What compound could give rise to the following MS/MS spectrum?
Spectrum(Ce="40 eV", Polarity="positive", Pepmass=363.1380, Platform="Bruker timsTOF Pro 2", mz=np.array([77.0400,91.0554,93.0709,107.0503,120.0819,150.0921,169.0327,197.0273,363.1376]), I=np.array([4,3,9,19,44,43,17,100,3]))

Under [M+H]+, neutral M equals 363.1380 - 1.0073 = 362.1307 Da.
105 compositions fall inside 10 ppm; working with C18H22N2O4S (+1.9 ppm; RDBE 9).
Reading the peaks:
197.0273 C9H9O3S+, loss of C9H14N2O
169.0327 C8H9O2S+, loss of C10H14N2O2
150.0921 C9H12NO+, loss of C9H11NO3S
120.0819 C8H10N+, loss of C10H13NO4S
107.0503 C7H7O+, loss of C11H16N2O3S
93.0709 C7H9+, loss of C11H14N2O4S
77.0400 C6H5+, loss of C12H18N2O4S; phenyl
Fragment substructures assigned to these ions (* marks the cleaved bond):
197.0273 *C(=O)c1cc(S(C)(=O)=O)ccc1C
169.0327 *c1cc(S(C)(=O)=O)ccc1C
150.0921 *Cc1ncc(C)c(OC)c1C
120.0819 *Cc1ncc(C)c(*)c1C
This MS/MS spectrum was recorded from COc1c(C)cnc(CNC(=O)c2cc(S(C)(=O)=O)ccc2C)c1C, which has the formula C18H22N2O4S.
